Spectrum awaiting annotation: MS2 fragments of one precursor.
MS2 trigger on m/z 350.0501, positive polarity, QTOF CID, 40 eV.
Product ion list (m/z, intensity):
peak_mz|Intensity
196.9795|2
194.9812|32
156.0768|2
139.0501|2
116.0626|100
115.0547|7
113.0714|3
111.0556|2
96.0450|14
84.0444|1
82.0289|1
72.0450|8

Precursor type [M+H]+; M(neutral) = 350.0501 - 1.0073 = 349.0428 Da.
Allowing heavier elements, C15H16BrN3O2 fits at +0.7 ppm (RDBE 9).
With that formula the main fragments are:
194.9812 C9H8Br+, loss of C6H9N3O2
116.0626 C9H8+, loss of C6H9BrN3O2
115.0547 C9H7+, loss of C6H10BrN3O2
96.0450 C5H6NO+, loss of C10H11BrN2O
72.0450 C3H6NO+, loss of C12H11BrN2O
Here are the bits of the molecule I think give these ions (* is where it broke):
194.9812 *C1CCc2c(Br)cccc21
116.0626 *c1cccc2c1CCC2*
115.0547 *c1cccc2c1CCC2*
96.0450 *Cc1cc(C)no1
ID: C(=O)(NCc1cc(C)no1)NC1CCc2c(Br)cccc21  FORMULA: C15H16BrN3O2
